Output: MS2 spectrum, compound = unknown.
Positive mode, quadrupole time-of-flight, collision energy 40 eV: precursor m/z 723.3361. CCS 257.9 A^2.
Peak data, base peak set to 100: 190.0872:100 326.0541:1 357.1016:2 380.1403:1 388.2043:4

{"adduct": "[2M+H]+", "neutral_mass": "361.1638", "formula": "C18H23N3O5", "groups": "ester, amide, imide, aniline nitrogen, urea, benzene ring, morpholine", "smiles": "CC(OC(=O)c1ccc(N2CCOCC2)cc1)C(=O)NC(=O)NC1CC1"}
